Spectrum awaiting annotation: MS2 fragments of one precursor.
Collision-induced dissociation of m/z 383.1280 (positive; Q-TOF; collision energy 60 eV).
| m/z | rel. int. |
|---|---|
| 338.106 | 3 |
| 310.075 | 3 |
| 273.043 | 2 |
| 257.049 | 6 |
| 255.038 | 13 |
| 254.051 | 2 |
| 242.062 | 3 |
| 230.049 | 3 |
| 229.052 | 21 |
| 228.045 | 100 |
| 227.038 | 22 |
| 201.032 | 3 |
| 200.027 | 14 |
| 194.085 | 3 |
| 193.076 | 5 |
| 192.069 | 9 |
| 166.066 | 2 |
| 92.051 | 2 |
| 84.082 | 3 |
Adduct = [M+H]+
Formula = C20H19ClN4O2
Smiles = NC(=O)C1CCCCN1C(=O)c1ccc2ncn(-c3ccc(Cl)cc3)c2c1
